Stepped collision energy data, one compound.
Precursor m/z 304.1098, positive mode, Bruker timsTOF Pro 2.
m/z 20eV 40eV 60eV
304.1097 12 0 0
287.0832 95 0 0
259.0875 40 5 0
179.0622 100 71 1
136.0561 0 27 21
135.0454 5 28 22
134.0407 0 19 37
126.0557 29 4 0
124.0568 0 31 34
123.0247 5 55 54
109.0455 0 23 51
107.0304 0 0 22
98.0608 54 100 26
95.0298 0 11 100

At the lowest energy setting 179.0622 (C9H8FN2O+) is the base peak; at the highest, 95.0298 (C6H4F+) is.
Q: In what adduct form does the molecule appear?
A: [M+H]+
Q: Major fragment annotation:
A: 287.0832 C15H12FN2O3+; 259.0875 C14H12FN2O2+; 179.0622 C9H8FN2O+; 136.0561 C8H7FN+; 134.0407 C8H5FN+; 109.0455 C7H6F+; 98.0608 C5H8NO+; 95.0298 C6H4F+
Q: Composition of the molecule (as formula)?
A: C15H14FN3O3
Q: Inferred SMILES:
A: C1(C(N)=O)CCC1C(=O)Nc1cc(-c2cccc(F)c2)on1
